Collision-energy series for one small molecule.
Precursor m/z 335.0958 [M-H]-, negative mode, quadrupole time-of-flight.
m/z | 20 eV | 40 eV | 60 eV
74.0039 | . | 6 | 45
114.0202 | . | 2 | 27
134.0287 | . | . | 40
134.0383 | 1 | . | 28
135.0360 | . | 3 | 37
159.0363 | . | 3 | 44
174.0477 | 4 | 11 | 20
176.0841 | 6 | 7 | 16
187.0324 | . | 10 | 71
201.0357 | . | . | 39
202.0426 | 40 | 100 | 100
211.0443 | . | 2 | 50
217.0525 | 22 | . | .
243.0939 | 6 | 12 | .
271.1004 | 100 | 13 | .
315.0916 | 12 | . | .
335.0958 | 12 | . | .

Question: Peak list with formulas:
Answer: 315.0916 C15H12FN4O3-; 271.1004 C14H12FN4O-; 159.0363 C9H4FN2-; 135.0360 C7H4FN2-; 134.0287 C7H3FN2-; 74.0039 C5N-
Question: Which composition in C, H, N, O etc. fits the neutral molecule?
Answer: C15H14F2N4O3
Question: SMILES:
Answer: O=C(O)c1cn[nH]c1C1CCCCN1C(=O)c1ncc(F)cc1F
